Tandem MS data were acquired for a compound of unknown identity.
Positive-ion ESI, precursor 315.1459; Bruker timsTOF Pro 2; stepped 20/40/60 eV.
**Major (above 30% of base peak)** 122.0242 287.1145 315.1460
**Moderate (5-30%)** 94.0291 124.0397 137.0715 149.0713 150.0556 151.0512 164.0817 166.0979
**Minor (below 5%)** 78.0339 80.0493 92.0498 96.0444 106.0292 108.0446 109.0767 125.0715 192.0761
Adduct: [M+H]+
What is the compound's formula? C16H18N4O3
Best-matching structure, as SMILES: CCOc1ccc(C(=O)N2CCc3c(ncn(C)c3=O)C2)cn1
